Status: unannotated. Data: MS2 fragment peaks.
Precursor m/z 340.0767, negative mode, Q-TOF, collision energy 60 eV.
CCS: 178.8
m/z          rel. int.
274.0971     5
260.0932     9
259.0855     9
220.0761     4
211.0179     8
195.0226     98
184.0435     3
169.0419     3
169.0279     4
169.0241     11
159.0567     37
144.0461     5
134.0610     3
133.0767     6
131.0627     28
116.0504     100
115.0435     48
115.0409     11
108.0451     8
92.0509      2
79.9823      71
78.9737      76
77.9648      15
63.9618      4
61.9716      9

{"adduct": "[M-H]-", "neutral_mass": "341.0834", "precursor_ion": "C17H14N3O3S-", "fragments": "195.0226 C8H7N2O2S-; 159.0567 C9H7N2O-; 131.0627 C8H7N2-; 116.0504 C8H6N-; 115.0435 C8H5N-; 79.9823 H2NO2S-; 78.9737 HNO2S-; 77.9648 NO2S-", "formula": "C17H15N3O3S", "rdbe": "12", "groups": "amide; sulfonamide; benzene ring; pyridine", "smiles": "NS(=O)(=O)c1ccc2c(c1)N(C(=O)c1cc3ccccn3c1)CC2"}
